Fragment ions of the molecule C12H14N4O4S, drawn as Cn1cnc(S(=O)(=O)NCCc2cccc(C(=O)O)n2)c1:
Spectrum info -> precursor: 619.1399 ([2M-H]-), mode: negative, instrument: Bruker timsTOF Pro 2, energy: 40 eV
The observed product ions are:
265.0762:100 201.1145:2 160.0166:8 145.0045:2 136.0404:12 119.0645:2 92.0493:7
